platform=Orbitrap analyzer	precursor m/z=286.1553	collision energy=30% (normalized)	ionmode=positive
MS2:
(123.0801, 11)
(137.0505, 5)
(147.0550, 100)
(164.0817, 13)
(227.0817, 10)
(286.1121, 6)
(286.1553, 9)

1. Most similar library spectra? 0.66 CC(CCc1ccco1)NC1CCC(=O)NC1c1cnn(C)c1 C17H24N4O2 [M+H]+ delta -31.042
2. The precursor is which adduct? [M+H]+
3. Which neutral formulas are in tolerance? C16H19N3O2 (+1.0 ppm), C11H22F3N3S (-2.2 ppm), C13H20FN3O3 (-3.0 ppm), C8H23N5O4S (+3.3 ppm); 11 CHNOPSFCl formulas within 5 ppm
4. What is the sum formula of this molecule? C16H19N3O2
5. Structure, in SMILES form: Nc1noc2cc(CNC(=O)C3CC34CCCC4)ccc12
